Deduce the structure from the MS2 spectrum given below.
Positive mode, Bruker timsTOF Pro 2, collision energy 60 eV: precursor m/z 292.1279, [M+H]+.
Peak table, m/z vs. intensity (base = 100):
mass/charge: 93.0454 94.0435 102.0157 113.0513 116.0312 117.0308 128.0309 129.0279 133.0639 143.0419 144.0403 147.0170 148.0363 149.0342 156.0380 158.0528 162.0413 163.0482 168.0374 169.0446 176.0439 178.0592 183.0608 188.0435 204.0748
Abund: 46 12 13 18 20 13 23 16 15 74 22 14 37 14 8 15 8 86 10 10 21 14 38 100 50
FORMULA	C12H16F3N3O2
SMILES	CC(C)OC(=O)C(C)N(C)c1nccc(C(F)(F)F)n1
NAME	propan-2-yl 2-{methyl[4-(trifluoromethyl)pyrimidin-2-yl]amino}propanoate
